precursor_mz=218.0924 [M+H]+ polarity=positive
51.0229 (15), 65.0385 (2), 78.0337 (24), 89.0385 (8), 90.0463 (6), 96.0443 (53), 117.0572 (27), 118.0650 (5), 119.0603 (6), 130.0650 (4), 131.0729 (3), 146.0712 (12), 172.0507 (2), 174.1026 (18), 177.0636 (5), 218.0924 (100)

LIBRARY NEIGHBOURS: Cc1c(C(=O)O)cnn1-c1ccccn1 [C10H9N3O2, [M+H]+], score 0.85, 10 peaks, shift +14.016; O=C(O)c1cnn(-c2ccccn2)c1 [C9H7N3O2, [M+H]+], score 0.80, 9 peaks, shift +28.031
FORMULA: C11H11N3O2
FRAGMENTS: 174.1026 C10H12N3+, 146.0712 C8H8N3+, 78.0337 C5H4N+
SMILES: CCc1c(C(=O)O)cnn1-c1ccccn1
INSTRUMENT: Orbitrap ID-X, MSn scans merged into one pseudo-MS2
COLLISION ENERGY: stepped or merged NCE 20/40/45/60
